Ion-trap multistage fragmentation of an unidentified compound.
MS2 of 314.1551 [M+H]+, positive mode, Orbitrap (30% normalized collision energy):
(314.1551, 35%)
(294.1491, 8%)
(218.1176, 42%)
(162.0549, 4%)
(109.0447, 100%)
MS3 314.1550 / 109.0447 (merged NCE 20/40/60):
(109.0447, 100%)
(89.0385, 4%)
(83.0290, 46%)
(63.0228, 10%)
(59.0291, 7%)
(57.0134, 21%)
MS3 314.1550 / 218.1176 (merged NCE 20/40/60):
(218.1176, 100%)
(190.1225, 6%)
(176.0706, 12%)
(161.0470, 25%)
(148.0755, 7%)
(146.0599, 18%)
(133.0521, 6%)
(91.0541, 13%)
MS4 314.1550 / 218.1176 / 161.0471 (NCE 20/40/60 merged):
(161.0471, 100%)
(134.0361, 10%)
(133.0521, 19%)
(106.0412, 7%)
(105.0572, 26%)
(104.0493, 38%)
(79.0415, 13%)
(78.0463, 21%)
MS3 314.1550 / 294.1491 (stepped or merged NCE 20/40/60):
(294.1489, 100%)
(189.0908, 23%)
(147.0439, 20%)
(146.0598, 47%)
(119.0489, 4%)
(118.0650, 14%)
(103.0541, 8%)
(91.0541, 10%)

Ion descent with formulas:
C19H21FNO2+, minus C12H15NO2 gives C7H6F+
C19H21FNO2+, minus C6H5F gives C13H16NO2+, minus C4H9 gives C9H7NO2+
C19H21FNO2+, minus FH gives C19H20NO2+
Q: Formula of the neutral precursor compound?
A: C19H20FNO2
Q: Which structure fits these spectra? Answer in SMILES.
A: C1Cc2c(OCCC)cccc2C(=O)N1Cc1ccc(F)cc1
